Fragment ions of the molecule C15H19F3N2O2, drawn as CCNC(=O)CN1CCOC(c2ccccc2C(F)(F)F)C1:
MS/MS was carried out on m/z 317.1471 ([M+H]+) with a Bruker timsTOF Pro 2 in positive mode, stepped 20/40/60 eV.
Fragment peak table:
Intense: 317.148 [C15H20F3N2O2+] 244.096 [C12H13F3NO+]
Moderate: 214.085 [C11H11F3N+] 198.054 [C10H7F3N+] 159.042 [C8H6F3+] 148.057 133.046 129.103 [C6H13N2O+]
